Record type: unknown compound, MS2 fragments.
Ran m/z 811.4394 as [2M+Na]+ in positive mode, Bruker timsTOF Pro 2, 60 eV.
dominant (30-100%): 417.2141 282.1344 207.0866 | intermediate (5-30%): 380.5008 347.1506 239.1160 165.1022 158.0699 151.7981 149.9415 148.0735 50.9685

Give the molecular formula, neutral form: C24H30N2O3
Annotated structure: CC(=O)N1CCC(NC(=O)C(Oc2cccc(C(C)C)c2)c2ccccc2)CC1
